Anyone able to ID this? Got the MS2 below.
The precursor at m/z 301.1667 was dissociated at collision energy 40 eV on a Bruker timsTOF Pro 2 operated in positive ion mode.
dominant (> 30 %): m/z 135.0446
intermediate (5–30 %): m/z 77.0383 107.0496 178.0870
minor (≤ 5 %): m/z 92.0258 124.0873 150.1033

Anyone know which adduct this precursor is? [M+H]+. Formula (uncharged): C16H20N4O2. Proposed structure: COc1ccc(C(=O)NCCNc2nc(C)cnc2C)cc1.
